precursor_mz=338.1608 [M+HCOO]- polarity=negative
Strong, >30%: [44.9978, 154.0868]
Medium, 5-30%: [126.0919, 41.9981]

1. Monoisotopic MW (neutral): 293.1627
2. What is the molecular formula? C16H23NO4
3. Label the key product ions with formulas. 154.0868 C8H12NO2-; 126.0919 C7H12NO-; 44.9978 CHO2-
4. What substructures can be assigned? ester; amide; phenol; methoxy; benzene ring
5. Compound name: Defensamide
6. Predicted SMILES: CCCCCC(=O)NC(Cc1ccc(O)cc1)C(=O)OC
7. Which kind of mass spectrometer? Orbitrap ID-X
8. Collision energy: NCE 60
